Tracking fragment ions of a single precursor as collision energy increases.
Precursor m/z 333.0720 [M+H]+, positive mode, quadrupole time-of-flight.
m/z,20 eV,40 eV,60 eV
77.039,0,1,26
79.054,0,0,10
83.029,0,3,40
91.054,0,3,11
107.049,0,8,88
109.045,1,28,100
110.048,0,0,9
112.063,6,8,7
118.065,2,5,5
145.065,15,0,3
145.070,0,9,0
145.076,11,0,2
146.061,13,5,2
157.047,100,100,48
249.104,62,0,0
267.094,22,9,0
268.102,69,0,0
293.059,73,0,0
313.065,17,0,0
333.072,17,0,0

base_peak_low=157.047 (C8H7F2O+); base_peak_high=109.045 (C7H6F+)
{"fragments": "313.065 C13H14FN2O4S+, 293.059 C13H13N2O4S+, 157.047 C8H7F2O+, 109.045 C7H6F+, 107.049 C7H7O+, 91.054 C7H7+, 77.039 C6H5+", "formula": "C13H14F2N2O4S", "smiles": "CCc1nnc(CS(=O)(=O)Cc2cccc(OC(F)F)c2)o1"}
